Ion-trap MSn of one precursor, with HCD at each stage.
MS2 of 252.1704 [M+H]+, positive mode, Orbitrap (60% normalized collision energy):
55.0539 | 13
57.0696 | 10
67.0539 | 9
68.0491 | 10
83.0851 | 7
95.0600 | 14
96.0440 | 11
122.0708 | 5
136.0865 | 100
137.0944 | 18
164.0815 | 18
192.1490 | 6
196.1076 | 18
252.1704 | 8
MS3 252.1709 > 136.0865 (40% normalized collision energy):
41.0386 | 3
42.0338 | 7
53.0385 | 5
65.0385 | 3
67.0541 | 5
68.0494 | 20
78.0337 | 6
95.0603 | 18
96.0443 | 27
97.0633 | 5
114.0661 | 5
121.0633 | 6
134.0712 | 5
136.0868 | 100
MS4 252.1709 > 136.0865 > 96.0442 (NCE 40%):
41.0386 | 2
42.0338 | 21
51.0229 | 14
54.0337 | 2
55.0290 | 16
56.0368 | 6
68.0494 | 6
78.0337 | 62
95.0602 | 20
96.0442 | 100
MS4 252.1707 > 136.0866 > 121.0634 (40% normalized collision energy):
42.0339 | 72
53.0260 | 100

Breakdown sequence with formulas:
C13H22N3O2+ -(C6H12O2)-> C7H10N3+ -(CH3)-> C6H7N3+
- Deduce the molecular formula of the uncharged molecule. C13H21N3O2
- Structure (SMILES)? COC(=O)C1CCc2nnc(CC(C)(C)C)n2C1
- Substance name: methyl 3-(2,2-dimethylpropyl)-5H,6H,7H,8H-[1,2,4]triazolo[4,3-a]pyridine-6-carboxylate
